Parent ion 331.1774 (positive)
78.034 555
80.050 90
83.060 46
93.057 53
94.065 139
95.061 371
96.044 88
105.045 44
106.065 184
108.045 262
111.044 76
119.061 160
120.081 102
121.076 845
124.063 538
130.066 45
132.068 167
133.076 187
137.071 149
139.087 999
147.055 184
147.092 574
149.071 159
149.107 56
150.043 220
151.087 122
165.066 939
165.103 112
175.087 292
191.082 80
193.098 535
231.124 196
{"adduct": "[M+H]+", "candidate_formulas": "C15H27N2O4P (-2.2 ppm), C17H22N4O3 (+2.8 ppm), C15H24F2N4S (+3.5 ppm), C14H26ClF3N2O (+4.7 ppm); 37 CHNOPSFCl formulas within 10 ppm", "formula": "C17H22N4O3", "fragments": "193.098 C10H13N2O2+; 165.066 C8H9N2O2+; 147.092 C9H11N2+; 139.087 C7H11N2O+; 124.063 C6H8N2O+; 121.076 C7H9N2+; 95.061 C5H7N2+; 78.034 C5H4N+", "smiles": "COc1cccnc1N(C)C(=O)C1CCCOC1c1ccnn1C", "instrument": "Bruker timsTOF Pro 2", "collision_energy": "40 eV", "ccs": "175.1"}
